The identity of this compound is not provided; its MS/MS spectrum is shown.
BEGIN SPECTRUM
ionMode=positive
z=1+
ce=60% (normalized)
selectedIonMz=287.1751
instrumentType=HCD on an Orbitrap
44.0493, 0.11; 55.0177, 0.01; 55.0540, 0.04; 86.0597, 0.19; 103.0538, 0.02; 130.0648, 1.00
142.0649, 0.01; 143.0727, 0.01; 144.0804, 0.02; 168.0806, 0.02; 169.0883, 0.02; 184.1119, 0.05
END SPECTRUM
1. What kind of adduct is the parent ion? [M+H]+
2. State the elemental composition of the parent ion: C17H23N2O2+
3. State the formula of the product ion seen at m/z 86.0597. C4H8NO+
4. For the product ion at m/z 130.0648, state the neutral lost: C8H15NO2
5. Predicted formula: C17H22N2O2
6. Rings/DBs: 8
7. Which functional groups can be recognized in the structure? amide; benzene ring; indole
8. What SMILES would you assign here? C=C(C)COCCNC(=O)CCc1c[nH]c2ccccc12
